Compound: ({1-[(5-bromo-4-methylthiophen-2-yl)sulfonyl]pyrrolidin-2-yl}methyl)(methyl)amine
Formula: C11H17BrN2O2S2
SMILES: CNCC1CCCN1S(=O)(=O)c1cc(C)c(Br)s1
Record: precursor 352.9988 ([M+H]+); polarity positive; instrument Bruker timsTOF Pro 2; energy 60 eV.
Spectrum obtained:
	[68.9807,37]
	[69.9885,120]
	[70.0668,55]
	[82.0659,43]
	[84.0811,73]
	[85.0862,38]
	[94.9959,114]
	[96.0034,999]
	[98.0968,52]
	[122.8910,69]
	[130.9493,445]
	[162.9214,841]
	[174.9218,106]
	[190.9168,162]
	[238.8856,78]
